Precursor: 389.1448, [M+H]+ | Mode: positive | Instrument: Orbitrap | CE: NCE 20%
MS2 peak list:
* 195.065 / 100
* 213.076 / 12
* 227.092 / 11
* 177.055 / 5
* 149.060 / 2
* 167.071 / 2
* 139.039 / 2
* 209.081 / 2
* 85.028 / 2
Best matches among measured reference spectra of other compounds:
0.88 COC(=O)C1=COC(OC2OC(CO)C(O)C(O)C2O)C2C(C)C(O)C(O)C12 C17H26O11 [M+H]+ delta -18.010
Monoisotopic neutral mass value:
388.1369
Composition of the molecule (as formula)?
C17H24O10
Give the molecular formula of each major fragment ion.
227.092 C11H15O5+; 213.076 C10H13O5+; 195.065 C10H11O4+
What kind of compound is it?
Prenol lipids / Terpene glycosides
Biosynthetic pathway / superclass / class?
Terpenoids / Monoterpenoids / Iridoids monoterpenoids
Which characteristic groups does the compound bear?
ester, ketone, alcohol, methoxy, glycoside
Structure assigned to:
Verbenalin
Top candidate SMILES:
C1(=O)CC(C)C2C(OC3OC(CO)C(O)C(O)C3O)OC=C(C(=O)OC)C12
